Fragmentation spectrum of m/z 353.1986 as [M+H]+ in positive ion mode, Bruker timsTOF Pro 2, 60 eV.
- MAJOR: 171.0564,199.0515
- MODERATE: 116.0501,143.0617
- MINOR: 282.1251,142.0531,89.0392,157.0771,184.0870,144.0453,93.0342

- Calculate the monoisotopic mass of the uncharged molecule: 352.1899
- Neutral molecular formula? C20H24N4O2
- What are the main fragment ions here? 282.1251 C16H16N3O2+; 199.0515 C11H7N2O2+; 171.0564 C10H7N2O+; 143.0617 C9H7N2+; 116.0501 C8H6N+
- Elucidated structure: O=C(c1cccc(Oc2cnccn2)c1)N1CCCC1CN1CCCC1
